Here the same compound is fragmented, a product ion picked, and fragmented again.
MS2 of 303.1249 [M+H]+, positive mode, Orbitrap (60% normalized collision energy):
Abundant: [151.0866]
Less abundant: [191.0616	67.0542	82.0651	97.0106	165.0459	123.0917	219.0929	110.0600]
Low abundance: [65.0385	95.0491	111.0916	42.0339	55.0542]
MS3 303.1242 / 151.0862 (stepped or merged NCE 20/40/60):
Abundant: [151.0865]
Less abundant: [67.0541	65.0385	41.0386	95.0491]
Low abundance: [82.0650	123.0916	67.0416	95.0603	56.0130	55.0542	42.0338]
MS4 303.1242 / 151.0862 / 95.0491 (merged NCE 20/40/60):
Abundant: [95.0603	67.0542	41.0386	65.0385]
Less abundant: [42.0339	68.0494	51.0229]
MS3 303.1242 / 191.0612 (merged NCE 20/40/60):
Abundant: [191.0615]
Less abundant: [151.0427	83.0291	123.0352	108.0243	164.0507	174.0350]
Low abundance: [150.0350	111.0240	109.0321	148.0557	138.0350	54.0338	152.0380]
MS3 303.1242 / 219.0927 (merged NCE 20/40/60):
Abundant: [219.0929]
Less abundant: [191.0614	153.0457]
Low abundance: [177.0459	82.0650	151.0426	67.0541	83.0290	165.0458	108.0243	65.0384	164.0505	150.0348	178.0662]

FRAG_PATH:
C15H16FN4O2+, minus C7H5FN2O gives C8H11N2O+, minus C2H4N2 gives C6H7O+
C15H16FN4O2+, minus C5H8N2O gives C10H8FN2O+
C15H16FN4O2+, minus C3H4N2O gives C12H12FN2O+
Neutral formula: C15H15FN4O2
Top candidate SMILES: Cc1nnc(C2CCCN(c3nc4ccc(F)cc4o3)C2)o1
